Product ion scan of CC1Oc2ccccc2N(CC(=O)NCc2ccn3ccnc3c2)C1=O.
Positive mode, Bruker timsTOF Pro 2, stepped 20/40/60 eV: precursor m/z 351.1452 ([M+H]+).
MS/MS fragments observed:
WEAK [below 5%] | 77.0388 [C6H5+] 105.0472 119.0609 [C7H7N2+] 176.0711 [C10H10NO2+]
MEDIUM [5-30%] | 104.0499 [C7H6N+] 120.0448 [C7H6NO+] 146.0720 [C8H8N3+]
STRONG [above 30% of base peak] | 131.0609 [C8H7N2+] 351.1457 [C19H19N4O3+]
Collision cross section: 177.3
